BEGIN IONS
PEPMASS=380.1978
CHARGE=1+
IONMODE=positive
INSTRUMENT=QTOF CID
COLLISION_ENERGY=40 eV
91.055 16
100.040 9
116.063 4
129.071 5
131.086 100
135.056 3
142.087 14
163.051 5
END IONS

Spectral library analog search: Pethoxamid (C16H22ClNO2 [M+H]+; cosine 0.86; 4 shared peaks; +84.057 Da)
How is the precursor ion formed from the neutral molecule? [M+H]+
Based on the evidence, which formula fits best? C22H25N3O3
Anything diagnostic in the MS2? 91.055 = benzyl/tropylium
Library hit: 3-[3-(furan-3-yl)-1,2,4-oxadiazol-5-yl]-N-propyl-N-(1,2,3,4-tetrahydronaphthalen-2-yl)propanamide
Which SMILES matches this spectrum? CCCN(C(=O)CCc1nc(-c2ccoc2)no1)C1CCc2ccccc2C1
